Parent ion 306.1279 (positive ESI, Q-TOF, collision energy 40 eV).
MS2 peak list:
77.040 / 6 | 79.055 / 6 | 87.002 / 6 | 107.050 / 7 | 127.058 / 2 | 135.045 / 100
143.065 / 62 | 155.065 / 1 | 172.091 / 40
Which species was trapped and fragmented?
[M+H]+
Based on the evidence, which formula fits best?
C15H19N3O2S
Structure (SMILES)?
Cc1cccc(C(=O)NCc2nnc(C(C)(C)C)s2)c1O
